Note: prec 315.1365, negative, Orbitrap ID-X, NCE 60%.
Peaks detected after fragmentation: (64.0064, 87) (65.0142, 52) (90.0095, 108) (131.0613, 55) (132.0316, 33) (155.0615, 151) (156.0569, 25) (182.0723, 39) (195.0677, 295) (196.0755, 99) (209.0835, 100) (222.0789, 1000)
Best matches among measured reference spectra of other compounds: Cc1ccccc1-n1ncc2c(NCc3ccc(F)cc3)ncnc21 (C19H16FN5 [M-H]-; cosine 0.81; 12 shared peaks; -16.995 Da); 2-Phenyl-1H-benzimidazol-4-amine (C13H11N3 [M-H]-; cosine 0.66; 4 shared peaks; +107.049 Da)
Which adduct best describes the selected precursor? [M-H]-
So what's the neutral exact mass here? 316.1436
What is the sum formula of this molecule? C18H16N6
Can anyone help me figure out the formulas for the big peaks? 222.0789 C12H8N5-; 209.0835 C12H9N4-; 195.0677 C11H7N4-
SMILES: C(Nc1ncnc2c1cnn2-c1cccc(C)c1)c1cccnc1
